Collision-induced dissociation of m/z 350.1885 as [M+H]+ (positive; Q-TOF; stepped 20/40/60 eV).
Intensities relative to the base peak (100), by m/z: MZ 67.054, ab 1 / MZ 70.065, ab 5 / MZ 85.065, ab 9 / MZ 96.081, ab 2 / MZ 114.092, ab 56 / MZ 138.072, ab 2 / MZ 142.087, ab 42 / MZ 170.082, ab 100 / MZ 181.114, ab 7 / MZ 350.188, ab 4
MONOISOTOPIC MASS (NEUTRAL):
349.1802
Give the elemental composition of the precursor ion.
C18H25FN3O3+
Write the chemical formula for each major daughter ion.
181.114 C10H14FN2+; 170.082 C8H12NO3+; 142.087 C7H12NO2+; 114.092 C6H12NO+; 85.065 C5H9O+; 70.065 C4H8N+
Assign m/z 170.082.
C8H12NO3+
Neutral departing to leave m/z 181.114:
C8H11NO3
Write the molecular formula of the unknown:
C18H24FN3O3
Index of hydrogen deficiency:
8
Contained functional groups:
amide; lactam; alcohol; aniline nitrogen; benzene ring; piperazine; aryl fluoride
Give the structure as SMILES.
O=C(CN1CCCCC(O)C1=O)N1CCN(c2ccccc2F)CC1
